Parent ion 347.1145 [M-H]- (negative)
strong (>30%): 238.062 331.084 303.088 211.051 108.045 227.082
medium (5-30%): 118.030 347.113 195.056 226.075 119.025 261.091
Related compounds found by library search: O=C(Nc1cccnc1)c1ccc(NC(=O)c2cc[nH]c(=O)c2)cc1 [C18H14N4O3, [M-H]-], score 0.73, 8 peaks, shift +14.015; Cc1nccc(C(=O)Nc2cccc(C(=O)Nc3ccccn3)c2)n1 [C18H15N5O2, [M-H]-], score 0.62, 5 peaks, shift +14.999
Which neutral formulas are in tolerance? C19H16N4O3 (-1.3 ppm), C11H17FN6O6 (+6.9 ppm), C14H22FN2O5P (-9.4 ppm), C22H20O2S (+9.7 ppm); 89 CHNOPSFCl formulas within 10 ppm
What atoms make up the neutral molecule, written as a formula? C19H16N4O3
Give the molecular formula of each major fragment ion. 331.084 C18H11N4O3-; 303.088 C17H11N4O2-; 238.062 C13H8N3O2-
Does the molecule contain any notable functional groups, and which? amide; methoxy; benzene ring; pyridine
What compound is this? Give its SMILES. O(C)c1ccc(C(=O)Nc2ccc(C(=O)Nc3cccnc3)cc2)cn1
What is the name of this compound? 6-methoxy-N-{4-[(pyridin-3-yl)carbamoyl]phenyl}pyridine-3-carboxamide
Which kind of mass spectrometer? Bruker timsTOF Pro 2
CE: 40 eV
Collision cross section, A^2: 202.0
